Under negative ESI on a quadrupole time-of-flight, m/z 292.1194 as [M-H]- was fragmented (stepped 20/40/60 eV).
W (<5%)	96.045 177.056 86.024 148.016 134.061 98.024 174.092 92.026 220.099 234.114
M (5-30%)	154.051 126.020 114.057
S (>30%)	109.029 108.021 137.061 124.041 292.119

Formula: C15H19NO5
Fragments: 154.051 C7H8NO3-, 137.061 C8H9O2-, 126.020 C5H4NO3-, 124.041 C6H6NO2-, 114.057 C5H8NO2-, 109.029 C6H5O2-, 108.021 C6H4O2-, 96.045 C5H6NO-
Groups: carboxylic acid, amide, benzene ring
Smiles: CCOc1ccccc1OCC(=O)NC1(C(=O)O)CCC1
